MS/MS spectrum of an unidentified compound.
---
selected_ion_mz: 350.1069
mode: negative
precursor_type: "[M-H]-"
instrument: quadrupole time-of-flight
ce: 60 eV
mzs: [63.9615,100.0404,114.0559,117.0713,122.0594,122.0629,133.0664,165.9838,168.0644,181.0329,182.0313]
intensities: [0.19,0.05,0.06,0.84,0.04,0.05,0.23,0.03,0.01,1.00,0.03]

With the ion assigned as [M-H]-, the free molecule has mass 350.1069 + 1.0073 = 351.1142.
10 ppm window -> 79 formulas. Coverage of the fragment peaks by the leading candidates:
C17H21NO5S +0.4 ppm, 98%
C10H21N7O3S2 -1.6 ppm, 99%
C14H22FNO6S -2.9 ppm, 100%
C11H22N5O4PS +3.3 ppm, 100%
C10H18FN7O4S +4.8 ppm, 100%
Although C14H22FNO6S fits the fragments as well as C17H21NO5S does, the formula is C17H21NO5S (+0.4 ppm, RDBE 8).
Main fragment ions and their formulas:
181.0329 C9H9O2S-, loss of C8H11NO3
117.0713 C9H9-, loss of C8H11NO5S
114.0559 C5H8NO2-, loss of C12H12O3S
100.0404 C4H6NO2-, loss of C13H14O3S
63.9615 O2S-, loss of C17H20NO3
Spectrum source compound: c1cc(S(=O)(=O)CCC(=O)N2CCCC2C(=O)O)cc2c1CCC2, C17H21NO5S.
